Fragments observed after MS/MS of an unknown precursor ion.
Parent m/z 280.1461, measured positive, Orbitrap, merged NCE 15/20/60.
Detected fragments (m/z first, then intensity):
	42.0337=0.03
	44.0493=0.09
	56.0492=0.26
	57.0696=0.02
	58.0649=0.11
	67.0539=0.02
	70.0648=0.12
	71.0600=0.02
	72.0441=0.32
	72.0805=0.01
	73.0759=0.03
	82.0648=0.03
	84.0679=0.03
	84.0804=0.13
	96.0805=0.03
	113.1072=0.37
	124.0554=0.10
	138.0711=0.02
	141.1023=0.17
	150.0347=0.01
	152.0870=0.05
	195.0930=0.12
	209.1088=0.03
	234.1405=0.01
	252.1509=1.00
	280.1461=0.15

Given [M+H]+, one obtains M = 280.1461 - 1.0073 = 279.1388 Da.
Accurate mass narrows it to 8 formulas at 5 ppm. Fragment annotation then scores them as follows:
C15H22NO2P 0.0 ppm, 74%
C14H18FN3O2 +1.9 ppm, 100%
C11H19F2N3O3 -2.2 ppm, 90%
Most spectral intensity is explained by C14H18FN3O2; it sits at +1.9 ppm with RDBE 7.
Product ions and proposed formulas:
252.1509 C13H19FN3O+, loss of carbon monoxide (CO)
195.0930 C10H12FN2O+, loss of C4H7NO
141.1023 C7H13N2O+, loss of C7H6FNO
113.1072 C6H13N2+, loss of C8H6FNO2
84.0804 C5H10N+, loss of C9H9FN2O2
72.0441 C3H6NO+, loss of C11H13FN2O
56.0492 C3H6N+, loss of C11H13FN2O2
Explained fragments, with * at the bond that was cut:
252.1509 *NCCN(CC(=O)Nc1cccc(F)c1)C(*)CC
195.0930 *CCN(*)CC(=O)Nc1cccc(F)c1
141.1023 *CN1CCNC(=O)C1CC
72.0441 *CCNC(*)=O
Result: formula C14H18FN3O2, SMILES CCC1C(=O)NCCN1CC(=O)Nc1cccc(F)c1
